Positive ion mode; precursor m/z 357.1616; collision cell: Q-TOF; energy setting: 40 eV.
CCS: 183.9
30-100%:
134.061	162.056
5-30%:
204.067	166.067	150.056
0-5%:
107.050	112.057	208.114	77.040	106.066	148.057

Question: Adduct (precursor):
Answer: [M+H]+
Question: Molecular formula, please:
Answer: C20H21FN2O3
Question: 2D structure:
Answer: CC(C)N(C(=O)CCN1C(=O)COc2ccccc21)c1ccc(F)cc1
Question: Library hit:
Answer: N-(4-fluorophenyl)-3-(3-oxo-3,4-dihydro-2H-1,4-benzoxazin-4-yl)-N-(propan-2-yl)propanamide
